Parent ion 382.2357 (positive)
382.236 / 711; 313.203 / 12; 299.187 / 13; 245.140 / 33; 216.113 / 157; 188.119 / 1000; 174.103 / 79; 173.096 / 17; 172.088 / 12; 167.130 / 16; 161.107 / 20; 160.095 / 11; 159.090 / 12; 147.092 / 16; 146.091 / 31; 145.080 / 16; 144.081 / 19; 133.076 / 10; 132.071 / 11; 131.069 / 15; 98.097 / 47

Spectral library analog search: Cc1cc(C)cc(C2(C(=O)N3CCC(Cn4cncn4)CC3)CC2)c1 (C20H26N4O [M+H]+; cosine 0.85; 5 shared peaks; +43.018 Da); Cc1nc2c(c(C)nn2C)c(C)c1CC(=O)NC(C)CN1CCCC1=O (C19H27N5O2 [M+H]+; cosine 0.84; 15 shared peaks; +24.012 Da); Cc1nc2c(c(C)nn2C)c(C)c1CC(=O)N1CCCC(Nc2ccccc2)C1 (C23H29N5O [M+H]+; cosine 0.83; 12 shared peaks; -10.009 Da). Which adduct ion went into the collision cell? [M+H]+. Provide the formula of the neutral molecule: C20H27N7O. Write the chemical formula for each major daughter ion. 245.140 C13H17N4O+, 216.113 C12H14N3O+, 188.119 C11H14N3+, 174.103 C10H12N3+, 98.097 C6H12N+. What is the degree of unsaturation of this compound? 11. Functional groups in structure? amide, pyridine, piperidine, pyrazole. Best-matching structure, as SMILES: C1CCN(C(=O)Cc2c(C)nc3c(c(C)nn3C)c2C)CC1Cn1ccnn1. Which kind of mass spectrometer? Bruker timsTOF Pro 2. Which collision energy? 20/40/60 eV combined. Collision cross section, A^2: 190.2.
